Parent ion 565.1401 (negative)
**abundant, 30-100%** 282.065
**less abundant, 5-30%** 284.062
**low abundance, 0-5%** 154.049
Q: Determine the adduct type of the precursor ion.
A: [2M-H]-
Q: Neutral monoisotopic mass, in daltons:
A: 283.0724
Q: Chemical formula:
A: C12H14ClN3O3
Q: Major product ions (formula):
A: 282.065 C12H13ClN3O3-
Q: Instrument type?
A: Bruker timsTOF Pro 2
Q: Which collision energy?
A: 20 eV
